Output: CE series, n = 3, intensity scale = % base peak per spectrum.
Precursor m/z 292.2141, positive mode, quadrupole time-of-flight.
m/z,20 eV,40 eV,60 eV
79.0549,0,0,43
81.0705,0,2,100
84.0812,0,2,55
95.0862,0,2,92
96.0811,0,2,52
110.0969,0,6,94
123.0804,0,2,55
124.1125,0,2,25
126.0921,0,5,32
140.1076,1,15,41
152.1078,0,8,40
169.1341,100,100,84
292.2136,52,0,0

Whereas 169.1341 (C9H17N2O+) is the most intense fragment under gentle conditions, 81.0705 (C6H9+) prevails under harsh ones.
What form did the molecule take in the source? [M+H]+. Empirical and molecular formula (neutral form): C15H25N5O. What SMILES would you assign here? NC(=O)CCC1CCCN(Cc2nnc3n2CCCC3)C1.
